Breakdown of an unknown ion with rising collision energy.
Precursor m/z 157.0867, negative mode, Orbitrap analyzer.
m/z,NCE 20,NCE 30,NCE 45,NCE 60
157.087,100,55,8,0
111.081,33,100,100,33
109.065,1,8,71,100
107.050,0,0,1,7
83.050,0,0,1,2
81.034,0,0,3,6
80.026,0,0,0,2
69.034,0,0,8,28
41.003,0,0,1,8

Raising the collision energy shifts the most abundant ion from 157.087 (C8H13O3-) to 109.065 (C7H9O-).
1. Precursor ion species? [M-H]-
2. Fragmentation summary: 111.081 C7H11O-; 109.065 C7H9O-; 69.034 C4H5O-
3. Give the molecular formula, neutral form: C8H14O3
4. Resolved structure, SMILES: CC1CCC(O)(C(=O)O)CC1
